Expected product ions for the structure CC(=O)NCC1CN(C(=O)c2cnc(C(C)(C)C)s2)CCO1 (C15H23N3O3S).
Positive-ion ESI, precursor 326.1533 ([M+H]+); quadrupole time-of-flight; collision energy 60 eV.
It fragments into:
mz_array = np.array([83.9902, 85.9860, 111.9856, 125.0298, 140.0534, 168.0485])
intensity_array = np.array([100, 4, 3, 3, 29, 7])
label = ["C3H2NS+", "", "C4H2NOS+", "C6H7NS+", "C7H10NS+", "C8H10NOS+"]
CCS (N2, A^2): 177.3
